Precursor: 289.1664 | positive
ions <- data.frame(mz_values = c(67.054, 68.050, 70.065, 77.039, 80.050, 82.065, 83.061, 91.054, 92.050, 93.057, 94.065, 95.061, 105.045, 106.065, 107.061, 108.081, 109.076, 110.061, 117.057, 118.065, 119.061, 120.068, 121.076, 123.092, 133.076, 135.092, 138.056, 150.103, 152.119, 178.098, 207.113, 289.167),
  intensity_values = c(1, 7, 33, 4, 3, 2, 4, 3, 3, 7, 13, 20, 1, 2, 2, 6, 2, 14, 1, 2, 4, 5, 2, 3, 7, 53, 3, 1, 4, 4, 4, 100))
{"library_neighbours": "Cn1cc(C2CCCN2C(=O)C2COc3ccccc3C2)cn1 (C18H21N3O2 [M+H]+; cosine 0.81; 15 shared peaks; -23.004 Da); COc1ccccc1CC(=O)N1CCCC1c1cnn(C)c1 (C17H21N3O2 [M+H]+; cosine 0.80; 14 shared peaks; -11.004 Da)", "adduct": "[M+H]+", "candidate_formulas": "C15H20N4O2 (+1.7 ppm), C13H25N2O3P (-4.0 ppm), C9H22F2N4O4 (-6.2 ppm); 15 CHNOPSFCl formulas within 10 ppm", "formula": "C15H20N4O2", "smiles": "Cc1noc(C)c1CC(=O)N1CCCC1c1cnn(C)c1", "instrument": "Bruker timsTOF Pro 2", "collision_energy": "stepped 20/40/60 eV", "ccs": "166.3"}
